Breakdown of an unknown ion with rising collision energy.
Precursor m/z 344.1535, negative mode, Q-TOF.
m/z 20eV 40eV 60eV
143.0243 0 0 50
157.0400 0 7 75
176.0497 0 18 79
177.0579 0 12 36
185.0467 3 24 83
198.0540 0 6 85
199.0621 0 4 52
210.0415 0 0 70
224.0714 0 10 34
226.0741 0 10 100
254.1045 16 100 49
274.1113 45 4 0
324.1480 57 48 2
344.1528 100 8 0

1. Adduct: [M-H]-
2. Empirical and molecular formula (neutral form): C17H20FN5O2
3. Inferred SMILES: CCCC(=O)N1CCCC1C(=O)Nc1ccc(-c2nc[nH]n2)cc1F
4. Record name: 1-butanoyl-N-[2-fluoro-4-(1H-1,2,4-triazol-3-yl)phenyl]pyrrolidine-2-carboxamide
